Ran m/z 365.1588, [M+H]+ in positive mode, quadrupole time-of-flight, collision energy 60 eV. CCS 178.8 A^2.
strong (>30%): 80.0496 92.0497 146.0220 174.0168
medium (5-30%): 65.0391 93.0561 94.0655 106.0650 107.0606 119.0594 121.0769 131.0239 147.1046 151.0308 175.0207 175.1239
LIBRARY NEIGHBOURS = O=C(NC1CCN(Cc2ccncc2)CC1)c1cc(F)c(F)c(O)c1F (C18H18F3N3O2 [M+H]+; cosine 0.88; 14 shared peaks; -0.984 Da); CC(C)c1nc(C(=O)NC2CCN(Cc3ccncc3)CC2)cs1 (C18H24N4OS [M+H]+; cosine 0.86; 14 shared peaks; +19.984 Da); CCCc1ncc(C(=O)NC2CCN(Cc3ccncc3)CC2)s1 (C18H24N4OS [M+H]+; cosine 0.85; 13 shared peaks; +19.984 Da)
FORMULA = C18H19F3N4O
PRECURSOR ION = C18H20F3N4O+
FRAGMENTS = 174.0168 C7H3F3NO+, 146.0220 C6H3F3N+, 106.0650 C7H8N+, 92.0497 C6H6N+, 80.0496 C5H6N+
SMILES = C(=O)(NC1CCN(Cc2ccncc2)CC1)c1cccnc1C(F)(F)F
